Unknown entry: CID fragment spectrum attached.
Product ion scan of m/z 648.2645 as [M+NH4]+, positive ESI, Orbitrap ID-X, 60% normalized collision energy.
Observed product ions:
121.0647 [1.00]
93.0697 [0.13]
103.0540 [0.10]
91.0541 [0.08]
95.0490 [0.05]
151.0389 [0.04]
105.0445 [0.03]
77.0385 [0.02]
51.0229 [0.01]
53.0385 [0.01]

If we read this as [M+NH4]+, the neutral should be 648.2645 - 18.0338 = 630.2307 Da.
Exam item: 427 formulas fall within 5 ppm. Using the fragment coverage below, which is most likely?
C24H42N2O15S +0.1 ppm, 100%
C30H34N10O2S2 -0.1 ppm, 100%
C22H36F2N6O13 -0.3 ppm, 100%
C27H39ClN4O11 +0.5 ppm, 100%
C32H38O13 -0.9 ppm, 98%
Tied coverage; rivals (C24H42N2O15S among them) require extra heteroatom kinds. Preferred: C32H38O13, -0.9 ppm, RDBE 14.
Product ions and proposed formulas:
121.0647 C8H9O+, loss of C24H33NO12
103.0540 C8H7+, loss of C24H35NO13
95.0490 C6H7O+, loss of C26H35NO12
93.0697 C7H9+, loss of C25H33NO13
91.0541 C7H7+, loss of C25H35NO13; benzyl/tropylium
Pathway/superclass/class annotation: Terpenoids / Monoterpenoids / Secoiridoid monoterpenoids
In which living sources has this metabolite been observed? Fraxinus ornus, Fraxinus griffithii, Fraxinus formosana
Conclusion: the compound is CC=C1C(OC2OC(CO)C(O)C(O)C2O)OC=C(C(=O)OCCc2ccc(O)cc2)C1CC(=O)OCCc1ccc(O)cc1, formula C32H38O13.
